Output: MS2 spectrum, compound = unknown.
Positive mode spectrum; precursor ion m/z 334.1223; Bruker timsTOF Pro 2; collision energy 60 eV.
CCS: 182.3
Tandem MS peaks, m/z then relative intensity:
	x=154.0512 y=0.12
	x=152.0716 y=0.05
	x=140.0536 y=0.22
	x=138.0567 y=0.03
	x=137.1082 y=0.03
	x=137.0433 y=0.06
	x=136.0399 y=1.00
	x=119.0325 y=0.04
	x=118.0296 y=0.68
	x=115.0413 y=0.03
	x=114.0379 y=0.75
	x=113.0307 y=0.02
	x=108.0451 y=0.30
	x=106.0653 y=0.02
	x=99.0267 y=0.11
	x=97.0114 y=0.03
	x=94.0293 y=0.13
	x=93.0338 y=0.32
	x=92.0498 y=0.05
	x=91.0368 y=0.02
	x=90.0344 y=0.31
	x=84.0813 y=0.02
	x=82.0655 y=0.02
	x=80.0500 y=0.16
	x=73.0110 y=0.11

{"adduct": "[M+H]+", "formula": "C16H19N3O3S", "smiles": "Cc1nc(C)c(C(C)N(C)C(=O)c2ccc(C(=O)O)c(C)n2)s1", "name": "6-{[1-(2,4-dimethyl-1,3-thiazol-5-yl)ethyl](methyl)carbamoyl}-2-methylpyridine-3-carboxylic acid"}
